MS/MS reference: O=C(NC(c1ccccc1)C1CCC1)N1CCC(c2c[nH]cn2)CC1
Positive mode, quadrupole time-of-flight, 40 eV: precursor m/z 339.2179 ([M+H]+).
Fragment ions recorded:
178.0982	100
152.1190	13
150.1033	6
145.1019	3
135.0923	33
108.0814	4
107.0610	3
91.0547	49
CCS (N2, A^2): 180.6
